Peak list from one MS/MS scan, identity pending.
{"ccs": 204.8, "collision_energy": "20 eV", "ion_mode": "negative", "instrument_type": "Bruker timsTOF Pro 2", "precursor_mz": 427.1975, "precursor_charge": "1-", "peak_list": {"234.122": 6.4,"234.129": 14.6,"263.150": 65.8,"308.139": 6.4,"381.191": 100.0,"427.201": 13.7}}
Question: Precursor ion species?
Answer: [M+HCOO]-
Question: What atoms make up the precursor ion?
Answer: C22H27N4O5-
Question: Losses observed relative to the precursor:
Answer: CH2O2 (formic acid from the adduct) to 381.191
Question: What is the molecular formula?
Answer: C21H26N4O3
Question: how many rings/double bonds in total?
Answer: 11
Question: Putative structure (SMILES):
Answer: c1ccc(CNC(=O)NC2CCOC2c2cccnc2)c(N2CCOCC2)c1
Question: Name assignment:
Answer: rac-1-{[2-(morpholin-4-yl)phenyl]methyl}-3-[(2R,3S)-2-(pyridin-3-yl)oxolan-3-yl]urea
